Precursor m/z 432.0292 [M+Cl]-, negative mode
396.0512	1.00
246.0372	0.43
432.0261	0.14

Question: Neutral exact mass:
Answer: 397.0596
Question: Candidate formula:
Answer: C18H14F3NO4S
Question: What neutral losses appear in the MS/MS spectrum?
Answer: ClH (hydrogen chloride) to 396.0512
Question: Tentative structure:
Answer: O=C(NCC(O)c1ccc(-c2cccs2)o1)c1ccc(OC(F)(F)F)cc1
Question: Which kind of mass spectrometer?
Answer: Orbitrap ID-X
Question: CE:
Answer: NCE 20
